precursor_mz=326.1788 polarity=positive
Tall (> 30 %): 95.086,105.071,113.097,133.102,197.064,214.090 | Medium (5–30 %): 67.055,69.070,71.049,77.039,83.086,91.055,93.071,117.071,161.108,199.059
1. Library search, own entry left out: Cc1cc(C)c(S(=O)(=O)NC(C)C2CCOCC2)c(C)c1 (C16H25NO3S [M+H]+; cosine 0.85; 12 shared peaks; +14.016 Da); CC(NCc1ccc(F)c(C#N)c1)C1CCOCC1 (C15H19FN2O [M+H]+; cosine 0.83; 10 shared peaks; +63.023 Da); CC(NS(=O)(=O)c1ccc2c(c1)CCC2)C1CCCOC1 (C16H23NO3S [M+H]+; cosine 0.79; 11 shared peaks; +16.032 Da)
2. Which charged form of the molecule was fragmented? [M+H]+
3. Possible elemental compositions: C17H27NO3S (+1.1 ppm), C10H24FN7O2S (+5.8 ppm), C9H24ClN9O2 (-8.1 ppm); 25 CHNOPSFCl formulas within 10 ppm
4. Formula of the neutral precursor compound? C17H27NO3S
5. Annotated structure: CC(NS(=O)(=O)c1ccc(C(C)(C)C)cc1)C1CCOCC1
6. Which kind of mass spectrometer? Bruker timsTOF Pro 2
7. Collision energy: 20/40/60 eV combined
8. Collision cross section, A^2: 178.2
